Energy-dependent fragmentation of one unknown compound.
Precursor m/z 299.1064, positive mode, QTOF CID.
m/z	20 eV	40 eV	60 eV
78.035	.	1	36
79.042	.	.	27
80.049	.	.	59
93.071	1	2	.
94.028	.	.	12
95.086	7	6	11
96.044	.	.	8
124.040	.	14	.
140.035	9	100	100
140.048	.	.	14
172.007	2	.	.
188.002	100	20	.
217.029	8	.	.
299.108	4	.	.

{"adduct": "[M+H]+", "fragments": "188.002 C6H6NO4S+, 124.040 C6H6NO2+, 95.086 C7H11+, 94.028 C5H4NO+, 80.049 C5H6N+, 79.042 C5H5N+, 78.035 C5H4N+", "formula": "C13H18N2O4S", "smiles": "Cn1cc(S(=O)(=O)NCC2CC=CCC2)cc1C(=O)O"}
